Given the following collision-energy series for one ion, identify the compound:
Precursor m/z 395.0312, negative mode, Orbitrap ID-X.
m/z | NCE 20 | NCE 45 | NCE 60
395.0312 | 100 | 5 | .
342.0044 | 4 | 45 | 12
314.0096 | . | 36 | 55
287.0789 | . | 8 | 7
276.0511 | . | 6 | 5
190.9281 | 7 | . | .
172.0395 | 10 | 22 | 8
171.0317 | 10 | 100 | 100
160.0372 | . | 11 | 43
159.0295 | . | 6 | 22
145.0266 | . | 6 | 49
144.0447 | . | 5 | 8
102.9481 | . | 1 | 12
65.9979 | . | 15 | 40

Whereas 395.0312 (C17H10F3N2O4S-) is the most intense fragment under gentle conditions, 171.0317 (C10H5NO2-) prevails under harsh ones.
What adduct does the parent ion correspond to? [M-H]-. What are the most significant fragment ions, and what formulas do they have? 342.0044 C17H6F2NO3S-; 172.0395 C10H6NO2-; 171.0317 C10H5NO2-; 160.0372 C7H5F3N-; 145.0266 C7H4F3-; 65.9979 C3NO-. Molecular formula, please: C17H11F3N2O4S. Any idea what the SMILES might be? O=S(=O)(Nc1cccc(C(F)(F)F)c1)c1ccc2c(c1)-c1oncc1CO2.
